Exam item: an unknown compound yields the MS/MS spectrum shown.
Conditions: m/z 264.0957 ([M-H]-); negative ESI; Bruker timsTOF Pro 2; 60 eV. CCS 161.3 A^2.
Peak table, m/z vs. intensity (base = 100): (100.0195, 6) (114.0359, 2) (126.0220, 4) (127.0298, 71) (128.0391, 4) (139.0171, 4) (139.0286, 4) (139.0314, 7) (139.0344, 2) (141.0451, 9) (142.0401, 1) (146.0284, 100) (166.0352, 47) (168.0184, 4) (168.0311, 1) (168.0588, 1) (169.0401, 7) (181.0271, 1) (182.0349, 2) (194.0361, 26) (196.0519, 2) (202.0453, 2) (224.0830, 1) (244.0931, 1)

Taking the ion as [M-H]-, the neutral mass is 264.0957 + 1.0073 = 265.1030 Da.
Formula: C13H13F2N3O, +1.2 ppm, RDBE 8 (one of 16 candidates at 10 ppm).
Candidate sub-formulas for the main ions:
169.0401 C10H5N2O-, loss of C3H7F2N
166.0352 C8H4F2N2-, loss of C5H8NO
146.0284 C8H3FN2-, loss of C5H9FNO
127.0298 C8H3N2-, loss of C5H9F2NO
100.0195 C7H2N-, loss of C6H10F2N2O
Bond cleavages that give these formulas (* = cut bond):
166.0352 *c1ccc2[nH]c(C(F)F)nc2c1
These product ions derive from c1cc2[nH]c(C(F)F)nc2cc1C(=O)N1CCCC1, molecular formula C13H13F2N3O.
